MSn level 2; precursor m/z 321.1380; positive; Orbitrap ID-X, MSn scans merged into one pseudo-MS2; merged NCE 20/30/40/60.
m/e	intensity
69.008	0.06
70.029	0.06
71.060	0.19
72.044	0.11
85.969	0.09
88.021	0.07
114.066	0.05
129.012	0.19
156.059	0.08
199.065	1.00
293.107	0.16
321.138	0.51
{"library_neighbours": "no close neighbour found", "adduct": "[M+H]+", "formula": "C15H20N4O2S", "rdbe": "8", "smiles": "CCOc1nc(SCCOc2ccccc2)nc(N(C)C)n1"}
